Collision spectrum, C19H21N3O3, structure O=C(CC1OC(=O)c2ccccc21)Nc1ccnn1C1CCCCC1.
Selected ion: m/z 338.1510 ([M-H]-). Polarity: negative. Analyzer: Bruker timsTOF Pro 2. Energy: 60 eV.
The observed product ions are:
strong (>30%): 103.0554
medium (5-30%): 77.0399 82.0418
weak (<5%): 147.0456
Collision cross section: 184.4
